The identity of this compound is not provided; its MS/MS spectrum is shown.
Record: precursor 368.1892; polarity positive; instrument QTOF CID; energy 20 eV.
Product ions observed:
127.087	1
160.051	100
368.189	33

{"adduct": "[M+H]+", "formula": "C20H22FN5O", "smiles": "Cc1ccn2ncc(C(=O)N3CCN(Cc4ccc(F)cc4)CC3C)c2n1"}
